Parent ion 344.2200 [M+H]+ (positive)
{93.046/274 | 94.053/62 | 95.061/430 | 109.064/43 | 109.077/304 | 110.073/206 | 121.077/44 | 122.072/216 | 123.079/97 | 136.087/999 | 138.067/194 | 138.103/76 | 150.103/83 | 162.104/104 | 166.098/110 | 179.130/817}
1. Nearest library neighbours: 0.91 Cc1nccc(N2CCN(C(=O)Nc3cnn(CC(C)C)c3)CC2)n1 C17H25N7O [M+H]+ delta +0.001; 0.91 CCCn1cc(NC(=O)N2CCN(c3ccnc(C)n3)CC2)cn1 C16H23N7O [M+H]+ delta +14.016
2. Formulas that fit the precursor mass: C17H25N7O (+1.9 ppm), C12H25F4N7 (+5.7 ppm), C19H34ClNS (+7.8 ppm); 24 CHNOPSFCl formulas within 10 ppm
3. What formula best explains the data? C17H25N7O
4. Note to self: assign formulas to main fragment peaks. 179.130 C9H15N4+, 138.067 C6H8N3O+, 136.087 C7H10N3+, 122.072 C6H8N3+, 110.073 C5H8N3+, 109.077 C6H9N2+, 95.061 C5H7N2+, 93.046 C5H5N2+
5. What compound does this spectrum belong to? N-(1-ethyl-3,5-dimethyl-1H-pyrazol-4-yl)-4-(2-methylpyrimidin-4-yl)piperazine-1-carboxamide
6. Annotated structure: CCn1nc(C)c(NC(=O)N2CCN(c3ccnc(C)n3)CC2)c1C
7. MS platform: Bruker timsTOF Pro 2
8. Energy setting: 60 eV
9. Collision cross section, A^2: 187.2
